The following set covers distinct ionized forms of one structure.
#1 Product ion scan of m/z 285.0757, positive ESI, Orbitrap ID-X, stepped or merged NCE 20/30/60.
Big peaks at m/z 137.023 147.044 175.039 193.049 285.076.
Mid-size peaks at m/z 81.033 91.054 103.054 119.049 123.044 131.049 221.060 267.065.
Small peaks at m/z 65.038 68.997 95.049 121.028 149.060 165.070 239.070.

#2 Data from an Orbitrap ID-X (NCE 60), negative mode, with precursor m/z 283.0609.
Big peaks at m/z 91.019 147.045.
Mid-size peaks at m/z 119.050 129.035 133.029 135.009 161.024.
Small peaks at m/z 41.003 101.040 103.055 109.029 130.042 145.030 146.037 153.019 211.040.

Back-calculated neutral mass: 284.0684 from 285.0757 as [M+H]+, 284.0682 from 283.0609 as [M-H]-.
1. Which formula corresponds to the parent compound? C16H12O5
2. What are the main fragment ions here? from the [M+H]+ precursor, 193.049 C10H9O4+, 175.039 C10H7O3+, 147.044 C9H7O2+, 137.023 C7H5O3+, 103.054 C8H7+
3. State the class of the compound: Phenylpropanoids and polyketides > Homoisoflavonoids
4. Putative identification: Sappanone a
5. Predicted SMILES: O=C1C(=Cc2ccc(O)c(O)c2)COc2cc(O)ccc21
